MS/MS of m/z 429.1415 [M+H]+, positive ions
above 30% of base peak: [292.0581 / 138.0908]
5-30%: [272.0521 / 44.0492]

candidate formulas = C20H24Cl2F2N4 (-0.9 ppm), C23H19F3N2O3 (-1.3 ppm), C20H20N4O7 (+2.4 ppm), C16H25ClF3N4O2P (-3.2 ppm), C21H19ClF2N6 (+3.4 ppm); 118 CHNOPSFCl formulas within 5 ppm
formula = C23H19F3N2O3
fragments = 292.0581 C15H9F3NO2+; 272.0521 C15H8F2NO2+; 138.0908 C8H12NO+; 44.0492 C2H6N+
smiles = O=C(NCCOc1ccccc1)c1ccccc1NC(=O)c1ccccc1C(F)(F)F
instrument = Orbitrap ID-X
collision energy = NCE 20%
